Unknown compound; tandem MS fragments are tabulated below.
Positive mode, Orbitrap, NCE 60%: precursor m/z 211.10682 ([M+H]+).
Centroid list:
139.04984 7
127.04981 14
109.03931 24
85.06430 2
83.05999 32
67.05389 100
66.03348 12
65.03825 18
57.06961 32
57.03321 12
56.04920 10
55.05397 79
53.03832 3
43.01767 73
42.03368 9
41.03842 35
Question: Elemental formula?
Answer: C10H14N2O3
Question: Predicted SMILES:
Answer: Cc1nn(C2CCOCC2)cc1C(=O)O
